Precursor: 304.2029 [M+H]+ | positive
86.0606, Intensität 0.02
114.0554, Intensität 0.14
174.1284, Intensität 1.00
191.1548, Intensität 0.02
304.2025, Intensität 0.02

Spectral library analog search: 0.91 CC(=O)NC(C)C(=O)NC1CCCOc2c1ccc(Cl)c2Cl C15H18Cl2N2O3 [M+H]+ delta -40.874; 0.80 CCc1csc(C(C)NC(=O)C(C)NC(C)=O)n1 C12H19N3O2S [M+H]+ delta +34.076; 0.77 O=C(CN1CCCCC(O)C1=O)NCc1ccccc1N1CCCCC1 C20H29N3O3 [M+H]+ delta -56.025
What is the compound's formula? C17H25N3O2
Give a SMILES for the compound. CC(=O)N(C)CC(=O)NC(C)c1cccc(N2CCCC2)c1
Any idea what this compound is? 2-(N-methylacetamido)-N-{1-[3-(pyrrolidin-1-yl)phenyl]ethyl}acetamide
Instrument: Bruker timsTOF Pro 2
Energy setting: 20 eV
CCS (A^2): 168.9
